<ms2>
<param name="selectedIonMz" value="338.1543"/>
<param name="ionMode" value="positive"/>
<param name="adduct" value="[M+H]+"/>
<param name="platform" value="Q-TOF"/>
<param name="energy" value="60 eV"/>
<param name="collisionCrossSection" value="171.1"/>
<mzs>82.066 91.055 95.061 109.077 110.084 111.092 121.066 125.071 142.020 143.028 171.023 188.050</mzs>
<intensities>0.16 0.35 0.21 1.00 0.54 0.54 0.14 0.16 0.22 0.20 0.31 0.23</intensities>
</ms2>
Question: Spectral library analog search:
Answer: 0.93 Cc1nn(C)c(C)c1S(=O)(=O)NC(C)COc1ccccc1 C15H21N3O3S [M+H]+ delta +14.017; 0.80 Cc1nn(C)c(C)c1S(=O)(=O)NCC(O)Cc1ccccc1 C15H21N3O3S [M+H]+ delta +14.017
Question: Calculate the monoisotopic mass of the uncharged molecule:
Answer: 337.1460
Question: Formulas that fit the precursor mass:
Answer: C16H23N3O3S (+3.0 ppm), C19H19F4N (+4.9 ppm), C15H26Cl2FN3 (-5.2 ppm), C11H23F4N3O2S (+6.9 ppm); 46 CHNOPSFCl formulas within 10 ppm
Question: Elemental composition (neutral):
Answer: C16H23N3O3S
Question: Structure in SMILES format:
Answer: Cc1ccc(OCC(C)NS(=O)(=O)c2c(C)nn(C)c2C)cc1
